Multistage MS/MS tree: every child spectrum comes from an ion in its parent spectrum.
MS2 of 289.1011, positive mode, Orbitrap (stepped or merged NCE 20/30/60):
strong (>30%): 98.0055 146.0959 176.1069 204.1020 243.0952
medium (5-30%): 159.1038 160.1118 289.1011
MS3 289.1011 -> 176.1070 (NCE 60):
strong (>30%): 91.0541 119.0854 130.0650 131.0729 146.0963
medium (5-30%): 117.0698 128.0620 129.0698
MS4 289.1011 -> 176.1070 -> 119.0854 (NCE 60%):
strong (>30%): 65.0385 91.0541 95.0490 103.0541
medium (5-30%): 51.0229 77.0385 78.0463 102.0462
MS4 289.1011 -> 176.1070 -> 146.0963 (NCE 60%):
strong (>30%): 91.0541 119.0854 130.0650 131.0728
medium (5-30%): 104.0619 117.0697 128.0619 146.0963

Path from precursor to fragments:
C15H17N2O2S+ -(C4H3NOS)-> C11H14NO+ -(C2H3NO)-> C9H11+
C15H17N2O2S+ -(C4H3NOS)-> C11H14NO+ -(CH2O)-> C10H12N+
What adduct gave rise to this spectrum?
[M+H]+
Which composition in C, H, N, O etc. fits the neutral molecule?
C15H16N2O2S
Candidate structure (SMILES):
Cc1cccc2c1CCN(Cc1nccs1)C2C(=O)O
